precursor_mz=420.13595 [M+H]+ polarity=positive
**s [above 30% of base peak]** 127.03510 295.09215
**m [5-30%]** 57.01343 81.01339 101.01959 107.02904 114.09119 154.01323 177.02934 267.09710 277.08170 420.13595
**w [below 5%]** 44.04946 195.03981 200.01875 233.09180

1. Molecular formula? C20H19F2N3O5
2. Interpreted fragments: 177.02934 C8H5N2O3+; 114.09119 C6H12NO+; 107.02904 C7H4F+
3. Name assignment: Dolutegravir
4. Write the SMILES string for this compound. CC1CCOC2Cn3cc(C(=O)NCc4ccc(F)cc4F)c(=O)c(O)c3C(=O)N12
5. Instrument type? Orbitrap ID-X, MSn scans merged into one pseudo-MS2
6. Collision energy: NCE 20/40/45/60 merged
